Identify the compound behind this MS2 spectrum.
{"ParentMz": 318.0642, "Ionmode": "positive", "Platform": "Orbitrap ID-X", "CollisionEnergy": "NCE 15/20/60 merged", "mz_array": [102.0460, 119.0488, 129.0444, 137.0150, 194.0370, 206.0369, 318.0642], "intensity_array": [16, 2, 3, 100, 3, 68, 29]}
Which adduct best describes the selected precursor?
[M+H]+
What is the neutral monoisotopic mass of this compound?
317.0567
Determine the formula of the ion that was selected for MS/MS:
C15H13ClN3O3+
Deduce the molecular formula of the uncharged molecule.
C15H12ClN3O3
What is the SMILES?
Cc1nc(CNC(=O)c2cnco2)oc1-c1ccc(Cl)cc1
